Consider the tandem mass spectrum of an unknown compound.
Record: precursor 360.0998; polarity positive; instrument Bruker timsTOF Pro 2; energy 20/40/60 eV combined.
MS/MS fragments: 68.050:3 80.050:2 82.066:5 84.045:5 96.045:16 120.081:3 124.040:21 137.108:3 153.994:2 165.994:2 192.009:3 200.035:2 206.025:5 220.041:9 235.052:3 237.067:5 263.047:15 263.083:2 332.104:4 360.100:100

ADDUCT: [M+H]+
FORMULA: C15H16F3N3O2S
SMILES: Cc1nc(C)c(C(=O)N2CCC(c3nc(C(F)(F)F)cs3)CC2)o1
